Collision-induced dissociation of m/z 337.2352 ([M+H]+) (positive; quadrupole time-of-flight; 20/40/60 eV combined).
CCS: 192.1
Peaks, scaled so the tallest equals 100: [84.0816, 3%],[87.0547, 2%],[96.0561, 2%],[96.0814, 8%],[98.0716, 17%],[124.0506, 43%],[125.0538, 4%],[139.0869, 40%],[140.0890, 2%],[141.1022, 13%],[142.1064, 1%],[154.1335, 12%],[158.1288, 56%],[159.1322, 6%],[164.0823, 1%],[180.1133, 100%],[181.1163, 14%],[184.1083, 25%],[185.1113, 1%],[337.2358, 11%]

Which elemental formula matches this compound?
C16H28N6O2
Canonical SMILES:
Cn1nc(C(C)(C)C)cc1NC(=O)NC1CCN(CC(N)=O)CC1
